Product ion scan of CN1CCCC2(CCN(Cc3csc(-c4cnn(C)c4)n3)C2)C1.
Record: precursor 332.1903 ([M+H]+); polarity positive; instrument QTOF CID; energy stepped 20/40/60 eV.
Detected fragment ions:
strong [>30%]:
332.191 [C17H26N5S+] / 178.044 [C8H8N3S+]
medium [5-30%]:
108.056 / 70.995 / 124.112 [C8H14N+] / 180.045 [C7H8N4S+]
weak [<5%]:
330.174 / 153.139 [C9H17N2+] / 110.097 [C7H12N+]
Collision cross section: 182.1
